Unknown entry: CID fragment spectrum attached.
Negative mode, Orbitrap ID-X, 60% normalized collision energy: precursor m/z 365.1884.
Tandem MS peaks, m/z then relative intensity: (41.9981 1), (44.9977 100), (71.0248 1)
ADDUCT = [M+HCOO]-
NEUTRAL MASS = 320.1900
PRECURSOR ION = C19H26FN2O4-
FORMULA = C18H25FN2O2
RDBE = 7
GROUPS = urea, benzene ring, aryl fluoride
SMILES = c1cc(F)ccc1C1(CNC(=O)NC2CCOC(C)(C)C2)CC1
